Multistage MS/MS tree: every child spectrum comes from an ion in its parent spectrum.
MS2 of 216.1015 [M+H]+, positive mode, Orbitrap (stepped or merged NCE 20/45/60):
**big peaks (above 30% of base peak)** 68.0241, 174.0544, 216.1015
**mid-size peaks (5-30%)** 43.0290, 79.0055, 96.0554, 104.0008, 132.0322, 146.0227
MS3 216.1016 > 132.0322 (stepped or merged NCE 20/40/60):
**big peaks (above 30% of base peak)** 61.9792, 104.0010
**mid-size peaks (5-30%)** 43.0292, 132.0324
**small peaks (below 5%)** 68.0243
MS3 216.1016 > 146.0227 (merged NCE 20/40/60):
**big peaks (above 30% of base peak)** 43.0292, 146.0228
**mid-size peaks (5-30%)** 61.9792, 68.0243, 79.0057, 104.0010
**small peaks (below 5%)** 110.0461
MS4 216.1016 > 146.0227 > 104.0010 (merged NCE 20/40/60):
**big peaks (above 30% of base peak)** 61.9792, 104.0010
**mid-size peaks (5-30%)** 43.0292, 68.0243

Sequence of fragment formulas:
C8H15ClN5+ -(C5H10)-> C3H5ClN5+ -(CH2N2)-> C2H3ClN3+
- Assigned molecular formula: C8H14ClN5
- Elucidated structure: CC(C)Nc1nc(Cl)nc(NCC)n1
- Compound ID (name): atrazine
